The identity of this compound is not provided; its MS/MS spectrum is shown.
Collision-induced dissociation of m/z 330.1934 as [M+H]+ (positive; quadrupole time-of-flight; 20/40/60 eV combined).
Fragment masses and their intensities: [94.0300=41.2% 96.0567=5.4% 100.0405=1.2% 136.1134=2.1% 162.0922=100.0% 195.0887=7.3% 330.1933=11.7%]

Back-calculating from [M+H]+, 330.1934 - 1.0073 yields a neutral mass of 329.1861 Da.
Formula: C17H23N5O2, +2.9 ppm, RDBE 9 (one of 25 candidates at 10 ppm).
Proposed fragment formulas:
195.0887 C8H11N4O2+, loss of C9H13N
162.0922 C10H12NO+, loss of C7H12N4O
96.0567 C4H6N3+, loss of C13H18N2O2
94.0300 C5H4NO+, loss of C12H20N4O
Which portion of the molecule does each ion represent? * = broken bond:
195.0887 *C(=O)N1CC(OC)CC1c1ncn[nH]1
162.0922 *C(=O)c1cccn1C1CCCC1
96.0567 *CC(*)c1ncn[nH]1
94.0300 *C(=O)c1cccn1*
We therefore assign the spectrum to COC1CC(c2ncn[nH]2)N(C(=O)c2cccn2C2CCCC2)C1, a compound of formula C17H23N5O2.
